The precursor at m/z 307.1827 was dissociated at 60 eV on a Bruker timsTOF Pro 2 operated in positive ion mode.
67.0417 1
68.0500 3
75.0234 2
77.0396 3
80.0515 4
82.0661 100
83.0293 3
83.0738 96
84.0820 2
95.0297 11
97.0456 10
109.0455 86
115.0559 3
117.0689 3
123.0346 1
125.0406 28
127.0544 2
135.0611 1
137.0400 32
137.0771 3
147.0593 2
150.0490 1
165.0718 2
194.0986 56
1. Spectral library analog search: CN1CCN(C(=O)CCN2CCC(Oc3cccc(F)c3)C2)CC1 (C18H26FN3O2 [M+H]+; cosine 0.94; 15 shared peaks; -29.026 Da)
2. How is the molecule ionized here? [M+H]+
3. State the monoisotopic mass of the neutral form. 306.1744
4. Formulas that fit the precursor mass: C16H28ClFO2 (-2.5 ppm), C17H23FN2O2 (+3.5 ppm), C22H23F (-9.7 ppm); 21 CHNOPSFCl formulas within 10 ppm
5. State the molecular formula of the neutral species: C17H23FN2O2
6. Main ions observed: 194.0986 C11H13FNO+, 137.0400 C8H6FO+, 109.0455 C7H6F+, 83.0738 C5H9N+, 82.0661 C5H8N+
7. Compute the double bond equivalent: 7
8. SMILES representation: O=C(CN1CCC(Oc2cccc(F)c2)C1)N1CCCCC1
